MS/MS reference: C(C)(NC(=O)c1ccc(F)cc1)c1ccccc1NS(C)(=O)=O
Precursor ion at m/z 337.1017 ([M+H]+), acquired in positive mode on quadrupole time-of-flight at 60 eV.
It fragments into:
Tall (above 30% of base peak): 91.055 118.066 119.073. Medium (5-30%): 95.030 104.050 117.058 123.025.
